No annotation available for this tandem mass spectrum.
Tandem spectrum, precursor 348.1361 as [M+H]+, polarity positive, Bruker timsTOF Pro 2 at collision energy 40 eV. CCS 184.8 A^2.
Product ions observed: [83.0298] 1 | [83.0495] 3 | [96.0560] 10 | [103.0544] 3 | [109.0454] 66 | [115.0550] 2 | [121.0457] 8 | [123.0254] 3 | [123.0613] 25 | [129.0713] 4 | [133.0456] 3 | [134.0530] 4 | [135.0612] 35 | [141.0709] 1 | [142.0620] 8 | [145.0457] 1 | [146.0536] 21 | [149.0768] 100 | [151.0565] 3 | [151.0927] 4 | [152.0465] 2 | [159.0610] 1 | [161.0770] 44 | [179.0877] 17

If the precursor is [M+H]+, then M = 348.1361 - 1.0073 = 347.1288 Da.
Formula: C17H18FN3O4, +2.0 ppm, RDBE 10 (one of 74 candidates at 10 ppm).
Breaking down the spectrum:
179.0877 C11H12FO+, loss of C6H7N3O3
161.0770 C11H10F+, loss of C6H9N3O4
151.0927 C10H12F+, loss of C7H7N3O4
149.0768 C10H10F+, loss of C7H9N3O4
135.0612 C9H8F+, loss of C8H11N3O4
123.0613 C8H8F+, loss of C9H11N3O4
121.0457 C8H6F+, loss of C9H13N3O4
109.0454 C7H6F+, loss of C10H13N3O4; fluorobenzyl
96.0560 C4H6N3+, loss of C13H13FO4
Here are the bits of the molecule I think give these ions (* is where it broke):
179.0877 *C1(c2cccc(F)c2)CCOCC1
96.0560 *Cn1ccc(N*)n1
Confirmed: n1c(NC(=O)C2(c3cccc(F)c3)CCOCC2)ccn1CC(=O)O (C17H18FN3O4).
